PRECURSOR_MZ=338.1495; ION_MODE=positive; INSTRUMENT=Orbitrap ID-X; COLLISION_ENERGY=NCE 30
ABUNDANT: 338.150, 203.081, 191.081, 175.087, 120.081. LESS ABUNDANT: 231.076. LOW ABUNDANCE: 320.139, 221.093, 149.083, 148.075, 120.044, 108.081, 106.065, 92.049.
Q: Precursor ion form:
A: [M+H]+
Q: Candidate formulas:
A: C9H17F2N9O3 (-0.1 ppm), C19H19N3O3 (-1.2 ppm), C14H20ClN7O (+1.3 ppm); 24 CHNOPSFCl formulas within 5 ppm
Q: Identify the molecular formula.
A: C19H19N3O3
Q: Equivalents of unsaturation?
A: 12
Q: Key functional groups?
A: amide, benzene ring
Q: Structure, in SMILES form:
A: CCc1nnc(-c2cccc(OCC(=O)Nc3ccccc3C)c2)o1
